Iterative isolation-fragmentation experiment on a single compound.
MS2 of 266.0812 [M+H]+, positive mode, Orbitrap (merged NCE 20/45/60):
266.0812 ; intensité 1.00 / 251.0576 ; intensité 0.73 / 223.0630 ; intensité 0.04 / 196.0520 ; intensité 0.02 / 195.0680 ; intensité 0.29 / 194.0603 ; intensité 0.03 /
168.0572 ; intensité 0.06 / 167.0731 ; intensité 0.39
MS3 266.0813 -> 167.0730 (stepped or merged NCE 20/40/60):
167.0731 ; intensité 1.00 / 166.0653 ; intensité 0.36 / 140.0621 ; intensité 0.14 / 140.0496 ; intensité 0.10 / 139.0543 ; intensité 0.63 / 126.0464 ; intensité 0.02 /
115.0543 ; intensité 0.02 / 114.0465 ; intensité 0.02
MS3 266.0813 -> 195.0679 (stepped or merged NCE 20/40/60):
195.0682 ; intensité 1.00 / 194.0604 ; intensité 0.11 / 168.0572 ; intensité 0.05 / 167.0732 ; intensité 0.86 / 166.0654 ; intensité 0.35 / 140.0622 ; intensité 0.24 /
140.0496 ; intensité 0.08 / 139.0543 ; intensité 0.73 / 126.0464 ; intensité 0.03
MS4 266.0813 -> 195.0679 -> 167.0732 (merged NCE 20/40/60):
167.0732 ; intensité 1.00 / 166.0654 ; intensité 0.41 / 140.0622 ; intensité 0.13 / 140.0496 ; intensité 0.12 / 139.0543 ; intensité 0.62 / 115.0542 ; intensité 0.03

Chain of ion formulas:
C16H12NO3+ -(C3H3O2)-> C13H9NO+ -(CO)-> C12H9N+
Molecular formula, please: C16H11NO3. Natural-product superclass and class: Alkaloids > Tyrosine alkaloids > Aporphine alkaloids. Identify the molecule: Piperolactam A. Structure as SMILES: COc1cc2c3c(cc4ccccc4c3c1O)NC2=O.
